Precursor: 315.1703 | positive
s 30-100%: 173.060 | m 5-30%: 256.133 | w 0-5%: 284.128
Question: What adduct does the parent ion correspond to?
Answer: [M+H]+
Question: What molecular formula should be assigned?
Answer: C18H22N2O3
Question: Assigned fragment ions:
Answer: 256.133 C16H18NO2+, 173.060 C11H9O2+
Question: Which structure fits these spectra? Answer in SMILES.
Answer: CCc1ccc2occ(C(=O)N3CCCCC3C(=O)NC)c2c1
Question: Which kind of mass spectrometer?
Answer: Orbitrap ID-X
Question: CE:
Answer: NCE 30
